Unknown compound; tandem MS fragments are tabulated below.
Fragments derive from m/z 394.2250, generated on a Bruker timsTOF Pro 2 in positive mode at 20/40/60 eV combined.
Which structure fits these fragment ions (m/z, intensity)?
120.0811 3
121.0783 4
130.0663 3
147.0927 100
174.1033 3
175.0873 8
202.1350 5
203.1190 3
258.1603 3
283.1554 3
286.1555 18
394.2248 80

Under [M+H]+, neutral M equals 394.2250 - 1.0073 = 393.2177 Da.
Taking C22H27N5O2 from the 46 candidates at 10 ppm (+3.2 ppm error, RDBE 12).
Reading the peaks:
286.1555 C16H20N3O2+, loss of C6H8N2
202.1350 C12H16N3+, loss of C10H12N2O2
175.0873 C10H11N2O+, loss of C12H17N3O
147.0927 C9H11N2+, loss of C13H17N3O2
121.0783 C7H9N2+, loss of C15H19N3O2
Record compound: N-(6-methylpyridin-2-yl)-1-[4-(pyrrolidin-1-yl)pyridine-2-carbonyl]piperidine-3-carboxamide [C22H27N5O2] Cc1cccc(NC(=O)C2CCCN(C(=O)c3cc(N4CCCC4)ccn3)C2)n1
